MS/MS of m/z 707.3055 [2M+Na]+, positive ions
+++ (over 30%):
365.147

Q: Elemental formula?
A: C19H22N2O4
Q: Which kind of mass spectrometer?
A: Bruker timsTOF Pro 2
Q: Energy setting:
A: 20 eV
Q: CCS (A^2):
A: 249.8
